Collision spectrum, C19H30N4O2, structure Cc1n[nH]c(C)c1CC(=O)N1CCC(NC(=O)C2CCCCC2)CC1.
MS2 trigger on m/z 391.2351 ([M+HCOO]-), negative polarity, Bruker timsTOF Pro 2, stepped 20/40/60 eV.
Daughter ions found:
126.092, 6% C7H12NO-
135.056, 4% C7H7N2O-
209.165, 44% C12H21N2O-
345.229, 100% C19H29N4O2-
391.235, 9%
Ion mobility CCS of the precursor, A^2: 195.5
